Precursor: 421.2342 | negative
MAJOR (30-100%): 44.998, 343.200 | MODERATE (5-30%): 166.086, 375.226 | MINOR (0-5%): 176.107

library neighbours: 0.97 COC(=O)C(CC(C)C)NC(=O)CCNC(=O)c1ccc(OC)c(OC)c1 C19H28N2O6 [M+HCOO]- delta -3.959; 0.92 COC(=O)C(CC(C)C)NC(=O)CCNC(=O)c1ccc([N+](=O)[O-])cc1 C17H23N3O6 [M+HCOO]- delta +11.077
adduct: [M+HCOO]-
neutral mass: 376.2362
formula: C21H32N2O4
fragments: 44.998 CHO2-
groups: ester; amide; methoxy; benzene ring
smiles: C(C)(C)CC(NC(=O)CCNC(=O)c1ccc(C(C)(C)C)cc1)C(=O)OC
instrument: Orbitrap ID-X
collision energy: NCE 15%
